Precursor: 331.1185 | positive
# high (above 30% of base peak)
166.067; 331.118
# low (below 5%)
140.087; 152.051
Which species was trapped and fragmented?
[M+H]+
So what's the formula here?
C14H14F4N4O
Main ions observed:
166.067 C9H9FNO+
Loss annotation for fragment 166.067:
C5H6F3N3
Groups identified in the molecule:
amide, aniline nitrogen, benzene ring, pyrazole, trifluoromethyl, aryl fluoride
Structure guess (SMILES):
CN(C)c1ccc(C(=O)Nc2cnn(CC(F)(F)F)c2)cc1F
Compound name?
4-(dimethylamino)-3-fluoro-N-[1-(2,2,2-trifluoroethyl)-1H-pyrazol-4-yl]benzamide
Which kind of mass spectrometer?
Bruker timsTOF Pro 2
Energy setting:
20 eV
